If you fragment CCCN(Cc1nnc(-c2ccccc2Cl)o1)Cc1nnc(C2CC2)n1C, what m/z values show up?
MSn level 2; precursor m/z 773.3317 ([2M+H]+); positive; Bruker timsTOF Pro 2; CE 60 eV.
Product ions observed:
# m/z	RA
99.0564	3
124.0879	2
136.0872	63
181.0170	3
193.0168	10
207.1612	36
208.1584	2
264.0905	100
387.1694	21
Collision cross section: 267.4
